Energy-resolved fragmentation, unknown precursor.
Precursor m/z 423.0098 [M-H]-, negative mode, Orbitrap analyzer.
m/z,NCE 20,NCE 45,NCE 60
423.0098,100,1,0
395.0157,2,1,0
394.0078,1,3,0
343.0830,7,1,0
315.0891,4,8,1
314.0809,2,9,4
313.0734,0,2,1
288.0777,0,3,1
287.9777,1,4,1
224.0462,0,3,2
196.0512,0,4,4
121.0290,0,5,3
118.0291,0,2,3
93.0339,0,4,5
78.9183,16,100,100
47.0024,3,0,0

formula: C19H13BrN4O3
smiles: N(c1ccc2c(c1)OCO2)c1c(-c2cccc(O)c2)nc2cnc(Br)cn12
name: 3-{3-[(2H-1,3-BENZODIOXOL-5-YL)AMINO]-6-BROMOIMIDAZO[1,2-A]PYRAZIN-2-YL}PHENOL
